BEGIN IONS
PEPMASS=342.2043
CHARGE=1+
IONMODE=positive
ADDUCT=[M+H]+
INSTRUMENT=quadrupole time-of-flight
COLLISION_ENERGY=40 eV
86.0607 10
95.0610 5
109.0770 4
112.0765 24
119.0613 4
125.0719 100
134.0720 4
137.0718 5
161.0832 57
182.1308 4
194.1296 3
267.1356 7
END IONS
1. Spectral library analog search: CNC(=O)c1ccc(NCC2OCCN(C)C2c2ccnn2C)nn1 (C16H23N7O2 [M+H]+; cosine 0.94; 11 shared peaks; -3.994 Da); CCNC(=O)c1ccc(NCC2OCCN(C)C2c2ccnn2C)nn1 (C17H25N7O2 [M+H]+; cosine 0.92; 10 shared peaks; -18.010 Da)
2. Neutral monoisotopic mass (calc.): 341.1964
3. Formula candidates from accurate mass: C19H26F3NO (+1.1 ppm), C17H23N7O (+1.8 ppm), C16H33ClFNOS (+4.3 ppm), C21H27NO3 (-6.1 ppm); 32 CHNOPSFCl formulas within 10 ppm
4. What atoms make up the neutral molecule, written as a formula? C17H23N7O
5. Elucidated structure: Cc1nnc(NCC2OCCN(C)C2c2ccnn2C)c(C#N)c1C
